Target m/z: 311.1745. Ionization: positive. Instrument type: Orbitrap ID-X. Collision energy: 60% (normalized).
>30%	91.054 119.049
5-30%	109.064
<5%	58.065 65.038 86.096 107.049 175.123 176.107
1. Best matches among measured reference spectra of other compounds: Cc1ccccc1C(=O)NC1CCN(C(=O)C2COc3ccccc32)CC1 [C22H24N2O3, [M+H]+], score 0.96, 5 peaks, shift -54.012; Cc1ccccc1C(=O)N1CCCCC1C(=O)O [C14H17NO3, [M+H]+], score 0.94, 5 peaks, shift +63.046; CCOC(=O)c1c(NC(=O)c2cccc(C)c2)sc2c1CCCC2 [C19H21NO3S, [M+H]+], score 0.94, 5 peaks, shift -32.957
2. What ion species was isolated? [M+H]+
3. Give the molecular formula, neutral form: C19H22N2O2
4. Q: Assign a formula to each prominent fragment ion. 119.049 C8H7O+; 91.054 C7H7+
5. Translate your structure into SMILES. Cc1ccccc1C(=O)NCC(C)NC(=O)c1ccccc1C
